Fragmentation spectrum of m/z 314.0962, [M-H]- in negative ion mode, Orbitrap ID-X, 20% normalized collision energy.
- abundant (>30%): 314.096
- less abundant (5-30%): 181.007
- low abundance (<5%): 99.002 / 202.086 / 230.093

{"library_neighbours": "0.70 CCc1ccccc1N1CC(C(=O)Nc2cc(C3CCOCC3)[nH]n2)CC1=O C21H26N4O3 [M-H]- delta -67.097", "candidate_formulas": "C14H19FNO4P (-0.3 ppm), C16H17N3O2S (-2.1 ppm), C17H18NO3P (+3.3 ppm), C9H17N9S2 (-4.3 ppm); 24 CHNOPSFCl formulas within 5 ppm", "formula": "C16H17N3O2S", "rdbe": "10", "groups": "amide, lactam, benzene ring, thiazole", "smiles": "Cc1ccc(N2CC(C(=O)Nc3nccs3)CC2=O)c(C)c1"}
